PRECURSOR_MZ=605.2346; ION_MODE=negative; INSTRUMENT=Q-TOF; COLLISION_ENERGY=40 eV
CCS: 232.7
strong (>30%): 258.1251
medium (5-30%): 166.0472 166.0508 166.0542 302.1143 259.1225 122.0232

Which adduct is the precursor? [2M-H]-
Exact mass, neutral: 303.1219
Formula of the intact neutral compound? C15H17N3O4
For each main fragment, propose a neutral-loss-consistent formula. 302.1143 C15H16N3O4-; 258.1251 C14H16N3O2-; 166.0508 C8H8NO3-
Annotation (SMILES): Cc1nn(C)cc1CC(=O)N1CCc2occc2C1C(=O)O
